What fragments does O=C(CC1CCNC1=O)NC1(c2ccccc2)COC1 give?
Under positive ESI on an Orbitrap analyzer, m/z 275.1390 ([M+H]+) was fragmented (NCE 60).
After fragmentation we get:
strong (>30%): 125.071 [C6H9N2O+] 105.069 [C8H9+] 103.054 [C8H7+] 98.060 [C5H8NO+] 97.076 [C5H9N2+] 91.054 [C7H7+] 79.054 [C6H7+] 55.018 [C3H3O+]
